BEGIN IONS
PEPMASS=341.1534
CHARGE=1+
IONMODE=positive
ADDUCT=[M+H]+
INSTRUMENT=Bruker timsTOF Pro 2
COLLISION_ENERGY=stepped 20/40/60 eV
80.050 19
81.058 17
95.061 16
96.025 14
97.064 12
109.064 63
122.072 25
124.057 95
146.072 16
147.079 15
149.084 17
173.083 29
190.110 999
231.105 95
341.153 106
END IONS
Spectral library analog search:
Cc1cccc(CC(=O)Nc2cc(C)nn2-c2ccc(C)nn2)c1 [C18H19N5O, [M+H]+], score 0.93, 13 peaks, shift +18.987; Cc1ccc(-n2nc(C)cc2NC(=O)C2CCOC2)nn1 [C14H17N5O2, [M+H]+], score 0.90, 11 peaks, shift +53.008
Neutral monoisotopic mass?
340.1448
Give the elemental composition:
C17H17FN6O
Fragment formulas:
231.105 C12H12FN4+, 124.057 C7H7FN+
Suggested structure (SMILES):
Cc1ccc(-n2nc(C)cc2NC(=O)CCc2cncc(F)c2)nn1
